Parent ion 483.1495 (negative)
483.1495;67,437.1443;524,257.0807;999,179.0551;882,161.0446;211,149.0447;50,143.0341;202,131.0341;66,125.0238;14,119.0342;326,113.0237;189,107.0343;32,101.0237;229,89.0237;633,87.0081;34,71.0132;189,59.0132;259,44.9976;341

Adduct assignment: [M+HCOO]-. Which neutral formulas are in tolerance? C20H27ClF4N2S (-1.5 ppm), C15H33ClFN2O5PS (-1.7 ppm), C21H26O10 (-3.0 ppm), C12H28FN4O10P (-3.2 ppm); 123 CHNOPSFCl formulas within 5 ppm. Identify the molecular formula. C21H26O10. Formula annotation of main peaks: 437.1443 C21H25O10-; 257.0807 C15H13O4-; 179.0551 C6H11O6-; 89.0237 C3H5O3-; 44.9976 CHO2-. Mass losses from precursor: CH2O2 (formic acid from the adduct) to 437.1443. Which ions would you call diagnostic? 113.0237 = hexuronic-acid or hexose ring fragment; 59.0132 = acetate or sugar cross-ring ion. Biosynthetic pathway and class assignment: Polyketides > Chromanes > Chromones. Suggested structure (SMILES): Cc1cc(=O)c2c(O)c3c(cc2o1)OC(C)(C)C(OC1OC(CO)C(O)C(O)C1O)C3. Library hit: sec-o-Glucosylhamaudol. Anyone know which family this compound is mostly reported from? Apiaceae. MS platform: Orbitrap ID-X. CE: 15% (normalized).
